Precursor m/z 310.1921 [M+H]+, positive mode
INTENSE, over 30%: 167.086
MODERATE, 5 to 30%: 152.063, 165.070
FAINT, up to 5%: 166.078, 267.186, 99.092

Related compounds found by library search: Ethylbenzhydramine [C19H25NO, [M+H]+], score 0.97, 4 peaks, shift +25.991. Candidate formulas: C19H23N3O (+2.3 ppm), C9H24FN9S (-3.6 ppm), C14H29FNO3P (-6.7 ppm); 16 CHNOPSFCl formulas within 10 ppm. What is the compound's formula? C19H23N3O. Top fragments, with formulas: 267.186 C18H23N2+, 167.086 C13H11+, 166.078 C13H10+, 165.070 C13H9+, 152.063 C12H8+. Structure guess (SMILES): NC(=O)N1CCCN(Cc2cccc(-c3ccccc3)c2)CC1. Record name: 4-({[1,1'-biphenyl]-3-yl}methyl)-1,4-diazepane-1-carboxamide. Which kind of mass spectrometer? Bruker timsTOF Pro 2. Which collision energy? 40 eV. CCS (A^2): 176.6.
